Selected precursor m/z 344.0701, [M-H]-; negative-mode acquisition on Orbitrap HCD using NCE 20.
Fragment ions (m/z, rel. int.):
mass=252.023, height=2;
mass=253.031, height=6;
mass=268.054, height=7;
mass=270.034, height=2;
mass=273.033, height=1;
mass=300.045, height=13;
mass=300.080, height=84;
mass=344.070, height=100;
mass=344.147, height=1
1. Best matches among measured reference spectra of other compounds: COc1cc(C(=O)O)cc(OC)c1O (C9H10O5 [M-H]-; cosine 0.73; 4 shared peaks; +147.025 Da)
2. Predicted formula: C16H15N3O4S
3. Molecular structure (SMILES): c1(OC)ccc(CNc2ncnc3c(C(=O)O)csc23)c(OC)c1
